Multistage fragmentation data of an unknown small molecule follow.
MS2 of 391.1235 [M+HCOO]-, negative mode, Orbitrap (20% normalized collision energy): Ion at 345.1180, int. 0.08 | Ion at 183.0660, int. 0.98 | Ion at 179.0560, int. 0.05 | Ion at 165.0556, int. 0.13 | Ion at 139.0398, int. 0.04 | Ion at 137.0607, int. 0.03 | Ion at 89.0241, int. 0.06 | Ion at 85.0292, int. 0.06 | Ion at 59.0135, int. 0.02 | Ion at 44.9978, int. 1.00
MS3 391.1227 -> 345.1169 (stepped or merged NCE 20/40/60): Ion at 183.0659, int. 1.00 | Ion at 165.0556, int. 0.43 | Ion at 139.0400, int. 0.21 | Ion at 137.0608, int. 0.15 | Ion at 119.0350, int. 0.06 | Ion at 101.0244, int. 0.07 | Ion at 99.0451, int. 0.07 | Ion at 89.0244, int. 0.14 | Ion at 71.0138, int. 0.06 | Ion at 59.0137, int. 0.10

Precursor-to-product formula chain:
C16H23O11- -(CH2O2)-> C15H21O9-
{"formula": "C15H22O9", "np_class": "Terpenoids > Monoterpenoids > Iridoids monoterpenoids", "smiles": "OCC1=CC(O)C2C=COC(OC3OC(CO)C(O)C(O)C3O)C12", "name": "Aucubin"}
